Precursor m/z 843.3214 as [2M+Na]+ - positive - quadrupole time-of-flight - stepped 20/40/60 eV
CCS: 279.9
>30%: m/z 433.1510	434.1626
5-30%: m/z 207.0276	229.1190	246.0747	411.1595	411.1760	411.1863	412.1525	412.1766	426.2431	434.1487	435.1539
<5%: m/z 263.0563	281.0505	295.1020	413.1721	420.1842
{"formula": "C23H23FN2O4"}
